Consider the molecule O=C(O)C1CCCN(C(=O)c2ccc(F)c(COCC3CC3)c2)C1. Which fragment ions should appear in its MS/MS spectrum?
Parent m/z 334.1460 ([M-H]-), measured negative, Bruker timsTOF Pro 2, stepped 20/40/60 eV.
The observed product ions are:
- large (over 30%): 334.1463 [C18H21FNO4-] / 290.1569 [C17H21FNO2-] / 179.0881 [C11H12FO-] / 107.0306 [C7H4F-]
- small (up to 5%): 124.0336 [C7H5FO-] / 87.0245 [C7H3-]
